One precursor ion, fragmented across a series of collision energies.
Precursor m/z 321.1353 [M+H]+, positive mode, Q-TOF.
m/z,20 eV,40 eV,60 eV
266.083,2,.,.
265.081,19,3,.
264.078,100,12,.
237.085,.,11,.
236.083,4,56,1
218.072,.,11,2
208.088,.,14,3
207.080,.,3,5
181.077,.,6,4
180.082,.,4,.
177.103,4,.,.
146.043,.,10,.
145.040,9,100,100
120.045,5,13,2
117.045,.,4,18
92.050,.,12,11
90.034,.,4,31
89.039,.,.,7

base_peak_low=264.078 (C15H10N3O2+); base_peak_high=145.040 (C8H5N2O+)
Elemental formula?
C18H16N4O2
Resolved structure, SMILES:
O=C(NC1CC1)c1cccc(NC(=O)c2n[nH]c3ccccc23)c1
